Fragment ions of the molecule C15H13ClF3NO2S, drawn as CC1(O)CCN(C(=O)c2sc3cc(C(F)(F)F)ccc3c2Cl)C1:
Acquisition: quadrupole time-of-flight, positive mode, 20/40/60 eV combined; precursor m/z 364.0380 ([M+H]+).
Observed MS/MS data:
- +++ [above 30% of base peak]: 234.960 [C9H3ClF3S+] 262.955 [C10H3ClF3OS+]
- ++ [5-30%]: 190.988 199.991 346.028 [C15H12ClF3NOS+] 364.038 [C15H14ClF3NO2S+]
CCS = 176.4
